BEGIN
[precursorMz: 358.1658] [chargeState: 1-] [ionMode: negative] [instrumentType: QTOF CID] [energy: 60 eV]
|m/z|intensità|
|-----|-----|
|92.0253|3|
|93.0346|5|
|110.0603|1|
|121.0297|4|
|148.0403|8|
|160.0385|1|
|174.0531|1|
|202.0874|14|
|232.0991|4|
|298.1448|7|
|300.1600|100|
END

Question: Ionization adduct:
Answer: [M-H]-
Question: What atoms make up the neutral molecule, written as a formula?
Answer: C20H25NO5
Question: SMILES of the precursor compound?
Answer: C12(CCOCC1)CN(C(=O)c1cccc(OCC(=O)O)c1)C1CCCC12
Question: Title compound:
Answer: rac-2-(3-{[(3aR,6aR)-hexahydro-1H-spiro[cyclopenta[b]pyrrole-3,4'-oxan]-1-yl]carbonyl}phenoxy)acetic acid
